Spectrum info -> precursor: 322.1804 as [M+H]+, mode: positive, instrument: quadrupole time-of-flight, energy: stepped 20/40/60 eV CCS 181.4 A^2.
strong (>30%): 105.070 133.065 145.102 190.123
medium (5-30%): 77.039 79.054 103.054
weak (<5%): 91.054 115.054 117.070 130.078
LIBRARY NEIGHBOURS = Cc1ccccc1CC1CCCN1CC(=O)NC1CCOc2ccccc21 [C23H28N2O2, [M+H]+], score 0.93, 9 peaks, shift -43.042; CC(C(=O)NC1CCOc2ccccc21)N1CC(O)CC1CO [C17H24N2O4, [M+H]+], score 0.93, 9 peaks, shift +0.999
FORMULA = C21H23NO2
PRECURSOR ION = C21H24NO2+
FRAGMENTS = 190.123 C12H16NO+, 133.065 C9H9O+, 105.070 C8H9+
DIAGNOSTIC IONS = 91.054 = benzyl/tropylium; 77.039 = phenyl
NAME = N-(3,4-dihydro-2H-1-benzopyran-4-yl)-2-(5,6,7,8-tetrahydronaphthalen-2-yl)acetamide
SMILES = O=C(Cc1ccc2c(c1)CCCC2)NC1CCOc2ccccc21
